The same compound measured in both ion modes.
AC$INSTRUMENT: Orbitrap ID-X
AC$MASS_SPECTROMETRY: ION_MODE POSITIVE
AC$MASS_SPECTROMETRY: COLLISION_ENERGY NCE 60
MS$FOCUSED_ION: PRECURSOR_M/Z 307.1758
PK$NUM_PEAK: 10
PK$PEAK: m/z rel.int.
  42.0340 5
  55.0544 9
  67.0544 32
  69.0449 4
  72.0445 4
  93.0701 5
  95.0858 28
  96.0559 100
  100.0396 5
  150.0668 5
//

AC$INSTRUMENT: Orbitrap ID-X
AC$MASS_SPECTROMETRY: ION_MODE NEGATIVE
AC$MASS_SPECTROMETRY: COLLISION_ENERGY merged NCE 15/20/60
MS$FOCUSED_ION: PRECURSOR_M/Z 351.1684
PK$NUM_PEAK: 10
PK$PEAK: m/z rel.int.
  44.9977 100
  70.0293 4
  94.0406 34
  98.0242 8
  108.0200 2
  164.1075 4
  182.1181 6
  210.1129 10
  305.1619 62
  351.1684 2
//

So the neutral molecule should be 306.1685 from 307.1758 as [M+H]+; 306.1702 from 351.1684 as [M+HCOO]-.
{"formula": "C15H22N4O3", "fragments": "from the [M+H]+ precursor, 96.0559 C4H6N3+, 95.0858 C7H11+, 93.0701 C7H9+, 67.0544 C5H7+, 55.0544 C4H7+", "smiles": "O=C1CC(C(=O)NC2CCC(CO)CC2)CN1c1cn[nH]c1"}
